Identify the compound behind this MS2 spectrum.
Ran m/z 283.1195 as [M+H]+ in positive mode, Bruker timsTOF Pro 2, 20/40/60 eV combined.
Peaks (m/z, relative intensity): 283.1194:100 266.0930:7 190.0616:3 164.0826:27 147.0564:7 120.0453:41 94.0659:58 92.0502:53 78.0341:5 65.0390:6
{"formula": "C15H14N4O2", "smiles": "Cc1ncccc1C(=O)Nc1ncnc2oc(C)c(C)c12"}
